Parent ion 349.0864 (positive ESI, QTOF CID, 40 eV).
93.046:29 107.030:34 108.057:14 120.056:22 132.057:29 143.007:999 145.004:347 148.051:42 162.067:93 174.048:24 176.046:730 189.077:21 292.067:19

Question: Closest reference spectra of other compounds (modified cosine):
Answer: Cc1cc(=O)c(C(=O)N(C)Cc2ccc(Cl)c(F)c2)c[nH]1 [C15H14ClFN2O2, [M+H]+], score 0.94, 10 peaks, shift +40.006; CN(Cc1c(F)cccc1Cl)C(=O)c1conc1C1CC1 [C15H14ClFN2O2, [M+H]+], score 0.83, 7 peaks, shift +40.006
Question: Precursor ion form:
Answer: [M+H]+
Question: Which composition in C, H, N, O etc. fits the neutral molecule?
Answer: C16H14ClFN4O2
Question: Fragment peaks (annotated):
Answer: 148.051 C7H6N3O+; 143.007 C7H5ClF+; 107.030 C7H4F+
Question: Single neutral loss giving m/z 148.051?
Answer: C9H9ClFNO
Question: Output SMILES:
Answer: CN(Cc1ccc(Cl)c(F)c1)C(=O)c1cnc2c(cnn2C)c1O
